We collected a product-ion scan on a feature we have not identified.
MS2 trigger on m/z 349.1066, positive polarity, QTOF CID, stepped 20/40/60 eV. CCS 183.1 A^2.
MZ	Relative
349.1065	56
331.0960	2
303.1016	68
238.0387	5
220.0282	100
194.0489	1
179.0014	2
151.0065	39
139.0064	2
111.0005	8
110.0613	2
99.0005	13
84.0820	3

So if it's [M+H]+, the molecule itself is 349.1066 - 1.0073 = 348.0993 Da.
10 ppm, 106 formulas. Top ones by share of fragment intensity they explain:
C11H14F2N6O5 -0.1 ppm, 100%
C13H20N2O7S +0.6 ppm, 100%
C16H17ClN4O3 +1.2 ppm, 100%
C15H17N4O4P +1.7 ppm, 100%
The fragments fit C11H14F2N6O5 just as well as C16H17ClN4O3, but the true formula is C16H17ClN4O3 (+1.2 ppm, RDBE 10).
So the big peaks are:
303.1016 C15H16ClN4O+, loss of formic acid (or H2O + CO) (CH2O2)
220.0282 C10H7ClN3O+, loss of C6H11NO2
111.0005 C6H4Cl+, loss of C10H14N4O3
84.0820 C5H10N+, loss of C11H8ClN3O3; tetrahydropyridinium (piperidine type)
Portions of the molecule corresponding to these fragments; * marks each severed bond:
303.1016 *C1CCCCN1C(=O)c1nc(C)n(-c2ccc(Cl)cc2)n1
220.0282 *C(=O)c1nc(C)n(-c2ccc(Cl)cc2)n1
111.0005 *c1ccc(Cl)cc1
84.0820 *C1CCCCN1*
The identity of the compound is Cc1nc(C(=O)N2CCCCC2C(=O)O)nn1-c1ccc(Cl)cc1, formula C16H17ClN4O3.
